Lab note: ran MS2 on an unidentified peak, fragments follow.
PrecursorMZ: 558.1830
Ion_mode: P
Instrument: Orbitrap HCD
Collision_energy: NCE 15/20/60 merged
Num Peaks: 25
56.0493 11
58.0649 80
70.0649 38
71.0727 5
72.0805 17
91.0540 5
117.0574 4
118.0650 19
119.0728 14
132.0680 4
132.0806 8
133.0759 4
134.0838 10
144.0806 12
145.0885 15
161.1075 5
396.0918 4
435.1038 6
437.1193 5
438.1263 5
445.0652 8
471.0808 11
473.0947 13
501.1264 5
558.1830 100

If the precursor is [M+H]+, then M = 558.1830 - 1.0073 = 557.1757 Da.
Note: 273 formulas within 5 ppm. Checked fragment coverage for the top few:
C29H27F4N3O2S -0.5 ppm, 89%
C23H35ClF3N3O3S2 -0.6 ppm, 89%
C28H30Cl2FN5O2 -0.6 ppm, 92%
C17H29ClFN9O9 -0.6 ppm, 92%
C29H28ClN7OS -1.3 ppm, 94%
The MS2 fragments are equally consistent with C29H28ClN7OS and with C28H30Cl2FN5O2; C29H28ClN7OS is the formula (-1.3 ppm, RDBE 19).
Interpretation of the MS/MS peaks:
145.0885 C10H11N+, loss of C19H18ClN6OS
118.0650 C8H8N+, loss of C21H21ClN6OS
72.0805 C4H10N+, loss of C25H19ClN6OS
70.0649 C4H8N+, loss of C25H21ClN6OS
58.0649 C3H8N+, loss of C26H21ClN6OS
Solution: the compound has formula C29H28ClN7OS and SMILES CCn1c(=O)c(-c2ccc(-c3cncs3)cc2Cl)cc2cnc(Nc3ccc(N4CCN(C)CC4)cc3)nc21.
What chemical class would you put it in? Piperazines
